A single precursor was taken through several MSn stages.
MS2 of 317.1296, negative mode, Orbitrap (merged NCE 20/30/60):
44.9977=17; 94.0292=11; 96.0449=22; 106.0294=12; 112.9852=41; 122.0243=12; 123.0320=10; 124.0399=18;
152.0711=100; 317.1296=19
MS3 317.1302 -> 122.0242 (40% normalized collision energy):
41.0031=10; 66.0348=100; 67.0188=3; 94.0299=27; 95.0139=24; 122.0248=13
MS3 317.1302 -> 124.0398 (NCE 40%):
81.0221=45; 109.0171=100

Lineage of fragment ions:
C17H18FN2O3- -(C11H14FNO)-> C6H4NO2-
C17H18FN2O3- -(C11H12FNO)-> C6H6NO2-
Adduct	[M-H]-
Formula	C17H19FN2O3
Smiles	CCOc1cn(C)c(C(=O)NCCc2ccc(F)cc2)cc1=O
